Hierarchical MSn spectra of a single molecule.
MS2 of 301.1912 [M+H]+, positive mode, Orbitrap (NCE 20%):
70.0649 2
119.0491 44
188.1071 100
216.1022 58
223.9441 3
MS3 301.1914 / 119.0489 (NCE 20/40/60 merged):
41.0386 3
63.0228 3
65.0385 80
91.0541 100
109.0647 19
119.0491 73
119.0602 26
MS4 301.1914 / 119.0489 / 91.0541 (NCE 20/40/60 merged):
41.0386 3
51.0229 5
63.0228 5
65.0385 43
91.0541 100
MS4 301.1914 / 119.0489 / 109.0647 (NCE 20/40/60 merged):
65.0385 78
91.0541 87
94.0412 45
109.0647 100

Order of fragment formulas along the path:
C18H25N2O2+, minus C10H18N2O gives C8H7O+, minus CO gives C7H7+
Formula: C18H24N2O2
Smiles: Cc1ccc(C(=O)N2CCCC2C(=O)NC2CCCC2)cc1
